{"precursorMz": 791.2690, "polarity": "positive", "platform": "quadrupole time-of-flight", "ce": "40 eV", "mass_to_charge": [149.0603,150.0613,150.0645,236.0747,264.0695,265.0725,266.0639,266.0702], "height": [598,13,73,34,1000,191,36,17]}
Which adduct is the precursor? [2M+H]+. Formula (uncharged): C21H21N3O3S. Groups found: amide; thioether; benzene ring; indole. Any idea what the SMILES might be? CCOc1ccc(C(=O)N2CSCC2C(=O)Nc2ccc3[nH]ccc3c2)cc1.
